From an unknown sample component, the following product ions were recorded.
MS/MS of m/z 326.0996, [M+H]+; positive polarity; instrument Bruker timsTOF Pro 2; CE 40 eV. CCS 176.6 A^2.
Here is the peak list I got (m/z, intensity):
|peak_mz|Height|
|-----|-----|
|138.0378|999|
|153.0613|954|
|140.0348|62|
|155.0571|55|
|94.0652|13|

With [M+H]+ as the ion type, we get M = 326.0996 - 1.0073 = 325.0923.
Neutral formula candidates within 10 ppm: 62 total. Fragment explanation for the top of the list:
C14H16F5NS -0.1 ppm, 100%
C10H16FN3O8 +0.6 ppm, 100%
C14H19N3O2S2 +1.4 ppm, 97%
C13H15N3O7 +4.1 ppm, 100%
Coverage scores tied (C14H19N3O2S2, C13H15N3O7); formula set to C14H19N3O2S2 (+1.4 ppm, RDBE 7).
Consistent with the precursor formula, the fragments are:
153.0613 C8H11NS+, loss of C6H9N2O2S
138.0378 C7H8NS+, loss of C7H12N2O2S
Annotation: CN(c1ccc(SC)cc1)S(=O)(=O)c1cn(C(C)C)cn1, C14H19N3O2S2
